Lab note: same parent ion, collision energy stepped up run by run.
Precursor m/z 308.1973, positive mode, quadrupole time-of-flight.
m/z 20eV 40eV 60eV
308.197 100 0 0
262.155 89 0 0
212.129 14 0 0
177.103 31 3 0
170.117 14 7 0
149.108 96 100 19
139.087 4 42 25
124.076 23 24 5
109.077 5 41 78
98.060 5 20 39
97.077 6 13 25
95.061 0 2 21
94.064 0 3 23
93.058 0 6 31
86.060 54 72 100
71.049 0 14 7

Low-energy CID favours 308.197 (C16H26N3O3+), whereas high-energy CID favours 86.060 (C4H8NO+).
adduct	[M+H]+
formula	C16H25N3O3
name	3-(3,5-dimethyl-1H-pyrazol-4-yl)-4-(3-ethoxycyclobutanecarbonyl)morpholine
smiles	CCOC1CC(C(=O)N2CCOCC2c2c(C)n[nH]c2C)C1
